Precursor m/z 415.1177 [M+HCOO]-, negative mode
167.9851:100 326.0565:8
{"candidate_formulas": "C19H19ClN4O2 (-0.4 ppm), C11H23ClN6O4S (+1.3 ppm), C15H20FN4O4P (-3.0 ppm); 57 CHNOPSFCl formulas within 5 ppm", "formula": "C19H19ClN4O2", "smiles": "c1(Cl)cc(NC(=O)c2cncc(-c3cnn(C)c3)c2)ccc1OCCC", "instrument": "Orbitrap ID-X", "collision_energy": "NCE 60%"}
